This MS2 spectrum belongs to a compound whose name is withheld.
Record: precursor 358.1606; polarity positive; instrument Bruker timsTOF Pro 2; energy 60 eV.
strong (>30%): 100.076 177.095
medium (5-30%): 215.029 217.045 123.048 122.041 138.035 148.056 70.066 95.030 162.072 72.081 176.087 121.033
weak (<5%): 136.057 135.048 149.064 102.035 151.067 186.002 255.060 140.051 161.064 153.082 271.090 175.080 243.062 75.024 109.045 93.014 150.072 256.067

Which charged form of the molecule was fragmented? [M+H]+. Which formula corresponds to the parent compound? C16H24FN3O3S. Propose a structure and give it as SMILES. CNS(=O)(=O)c1ccc(N2CCC(CN3CCOCC3)C2)c(F)c1.
